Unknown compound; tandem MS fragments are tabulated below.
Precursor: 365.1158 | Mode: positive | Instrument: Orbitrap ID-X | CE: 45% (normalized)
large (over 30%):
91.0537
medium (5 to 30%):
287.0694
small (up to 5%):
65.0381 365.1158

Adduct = [M+H]+
Formula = C20H17ClN4O
Smiles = C(c1ccccc1)n1nc(C)c2c(C)n(-c3ccc(Cl)cc3)nc2c1=O
